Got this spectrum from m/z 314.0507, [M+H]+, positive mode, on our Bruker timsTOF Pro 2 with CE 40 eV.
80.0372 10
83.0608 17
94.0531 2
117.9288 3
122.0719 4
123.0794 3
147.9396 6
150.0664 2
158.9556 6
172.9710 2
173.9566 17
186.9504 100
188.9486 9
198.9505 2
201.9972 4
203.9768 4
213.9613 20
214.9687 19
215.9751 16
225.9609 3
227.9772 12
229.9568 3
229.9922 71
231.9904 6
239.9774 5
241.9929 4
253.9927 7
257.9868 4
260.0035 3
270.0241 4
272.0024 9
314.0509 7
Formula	C12H16BrN3O2
Fragments	229.9922 C7H9BrN3O+, 213.9613 C6H5BrN3O+, 186.9504 C5H4BrN2O+
Rdbe	6
Groups	methoxy, morpholine, pyrimidine, aryl bromide
Smiles	COc1nc(N2CCOC(C3CC3)C2)ncc1Br
